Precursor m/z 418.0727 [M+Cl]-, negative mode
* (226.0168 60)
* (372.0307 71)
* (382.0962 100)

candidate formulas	C8H18ClF4N9S (+0.6 ppm), C20H18ClN3O3 (-1.0 ppm), C14H19ClN7O2P (+1.7 ppm), C15H15F2N5O5 (-2.2 ppm), C18H17N5O3S (-5.0 ppm); 67 CHNOPSFCl formulas within 5 ppm
formula	C20H18ClN3O3
fragments	382.0962 C20H17ClN3O3-
neutral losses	ClH (hydrogen chloride) to 382.0962
smiles	CCOc1ccc(-c2cccc(NC(=O)COc3ccc(Cl)cc3)c2)nn1
instrument	Orbitrap ID-X
collision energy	NCE 20%
